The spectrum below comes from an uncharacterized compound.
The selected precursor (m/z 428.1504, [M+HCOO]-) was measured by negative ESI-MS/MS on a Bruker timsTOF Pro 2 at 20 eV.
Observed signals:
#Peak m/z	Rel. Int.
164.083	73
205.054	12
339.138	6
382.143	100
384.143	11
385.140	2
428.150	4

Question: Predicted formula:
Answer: C20H22ClN5O
Question: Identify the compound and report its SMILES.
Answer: Cc1cc(N2CC(C(N)=O)C(c3cnn(C)c3)C2)c2cc(Cl)cc(C)c2n1
Question: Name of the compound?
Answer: (3R,4S)-1-(6-chloro-2,8-dimethylquinolin-4-yl)-4-(1-methyl-1H-pyrazol-4-yl)pyrrolidine-3-carboxamide
